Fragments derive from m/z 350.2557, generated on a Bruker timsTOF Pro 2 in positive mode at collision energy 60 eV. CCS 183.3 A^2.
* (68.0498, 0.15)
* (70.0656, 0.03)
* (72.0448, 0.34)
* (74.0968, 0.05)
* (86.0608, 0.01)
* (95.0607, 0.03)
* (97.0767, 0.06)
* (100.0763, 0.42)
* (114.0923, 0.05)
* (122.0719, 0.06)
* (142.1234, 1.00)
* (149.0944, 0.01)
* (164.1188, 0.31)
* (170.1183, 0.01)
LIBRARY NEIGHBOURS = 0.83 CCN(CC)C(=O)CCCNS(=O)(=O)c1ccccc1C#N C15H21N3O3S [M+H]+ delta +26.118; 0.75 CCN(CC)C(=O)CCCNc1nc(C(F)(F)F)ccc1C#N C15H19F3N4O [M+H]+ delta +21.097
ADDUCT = [M+H]+
FORMULA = C18H31N5O2
PRECURSOR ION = C18H32N5O2+
FRAGMENTS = 164.1188 C9H14N3+; 142.1234 C8H16NO+; 122.0719 C6H8N3+; 114.0923 C6H12NO+; 100.0763 C5H10NO+; 74.0968 C4H12N+; 72.0448 C3H6NO+; 68.0498 C4H6N+
SMILES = CCN(CC)C(=O)CCCC(=O)NC1CCCn2nc(C(C)C)nc21
